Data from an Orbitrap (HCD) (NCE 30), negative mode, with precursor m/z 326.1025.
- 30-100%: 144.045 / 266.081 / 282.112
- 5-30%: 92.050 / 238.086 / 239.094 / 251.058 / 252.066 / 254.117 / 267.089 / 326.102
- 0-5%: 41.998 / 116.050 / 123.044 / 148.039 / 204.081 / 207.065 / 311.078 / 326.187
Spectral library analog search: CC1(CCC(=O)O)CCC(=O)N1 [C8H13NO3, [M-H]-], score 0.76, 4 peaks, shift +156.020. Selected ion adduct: [M-H]-. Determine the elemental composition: C18H17NO5. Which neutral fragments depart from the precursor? CO2 (carbon dioxide) to 282.112. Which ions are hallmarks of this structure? 41.998 = cyanate. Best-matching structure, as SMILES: COc1ccc(C=CC(=O)Nc2ccccc2C(=O)O)cc1OC. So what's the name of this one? tranilast.
